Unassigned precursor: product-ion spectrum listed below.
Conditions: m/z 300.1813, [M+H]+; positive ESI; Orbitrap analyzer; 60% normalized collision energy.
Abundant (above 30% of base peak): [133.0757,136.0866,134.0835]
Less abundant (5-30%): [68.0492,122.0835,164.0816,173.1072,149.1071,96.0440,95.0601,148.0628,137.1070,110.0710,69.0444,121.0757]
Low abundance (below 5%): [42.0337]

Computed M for [M+H]+: 300.1813 - 1.0073 = 299.1740
Only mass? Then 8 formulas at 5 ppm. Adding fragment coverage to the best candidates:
C16H21N5O -2.0 ppm, 100%
C11H21F4N5 +2.4 ppm, 29%
C8H23ClFN9 -2.9 ppm, 29%
Peak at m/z 96.0440: consistent with C5H6NO+ from C16H21N5O, impossible for C11H21F4N5.
Given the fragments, C16H21N5O is the most plausible formula (-2.0 ppm; RDBE 9).
Main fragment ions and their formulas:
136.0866 C7H10N3+, loss of C9H12N2O
134.0835 C8H10N2+, loss of C8H12N3O
133.0757 C8H9N2+, loss of C8H13N3O
122.0835 C7H10N2+, loss of C9H12N3O
68.0492 C4H6N+, loss of C12H16N4O
Spectrum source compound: Cc1nc2n(n1)CC(C(=O)Nc1ccccc1N(C)C)CC2, C16H21N5O.
